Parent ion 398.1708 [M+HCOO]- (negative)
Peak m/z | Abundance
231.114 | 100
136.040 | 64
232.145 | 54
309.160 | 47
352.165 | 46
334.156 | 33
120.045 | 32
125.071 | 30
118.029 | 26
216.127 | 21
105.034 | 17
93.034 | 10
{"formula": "C20H23N3O3", "smiles": "NCC1CCCN1C(=O)c1cccc(COc2ccccc2C(N)=O)c1", "name": "2-({3-[2-(aminomethyl)pyrrolidine-1-carbonyl]phenyl}methoxy)benzamide", "instrument": "Bruker timsTOF Pro 2", "collision_energy": "40 eV", "ccs": "197.1"}
